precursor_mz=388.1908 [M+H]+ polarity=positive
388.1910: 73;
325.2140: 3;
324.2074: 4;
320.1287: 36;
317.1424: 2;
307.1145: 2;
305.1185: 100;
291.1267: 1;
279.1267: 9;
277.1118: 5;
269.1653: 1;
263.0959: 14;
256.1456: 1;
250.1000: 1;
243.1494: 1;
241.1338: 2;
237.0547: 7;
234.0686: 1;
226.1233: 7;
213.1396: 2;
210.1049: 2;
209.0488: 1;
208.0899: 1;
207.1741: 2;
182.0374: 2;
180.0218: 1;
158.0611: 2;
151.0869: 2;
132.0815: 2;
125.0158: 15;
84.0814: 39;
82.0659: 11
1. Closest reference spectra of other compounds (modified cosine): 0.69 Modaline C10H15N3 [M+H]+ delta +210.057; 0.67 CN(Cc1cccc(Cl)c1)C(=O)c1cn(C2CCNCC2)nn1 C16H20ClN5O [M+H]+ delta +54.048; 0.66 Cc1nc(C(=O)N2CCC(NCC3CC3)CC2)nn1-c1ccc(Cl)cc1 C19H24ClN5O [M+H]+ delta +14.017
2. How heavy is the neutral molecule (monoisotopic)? 387.1826
3. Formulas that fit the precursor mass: C20H26ClN5O (+2.4 ppm), C14H28ClF2N5O3 (-3.5 ppm), C17H36Cl2NO2P (-6.6 ppm), C16H32F2NO3PS (+6.9 ppm); 77 CHNOPSFCl formulas within 10 ppm
4. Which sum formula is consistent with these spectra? C20H26ClN5O
5. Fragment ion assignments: 320.1287 C15H19ClN5O+, 305.1185 C15H18ClN4O+, 125.0158 C7H6Cl+, 84.0814 C5H10N+, 82.0659 C5H8N+
6. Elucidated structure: O=C(c1cn(C2CCNCC2)nn1)N(Cc1ccccc1Cl)C1CCCC1
7. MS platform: Bruker timsTOF Pro 2
8. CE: 20 eV
9. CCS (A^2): 192.2
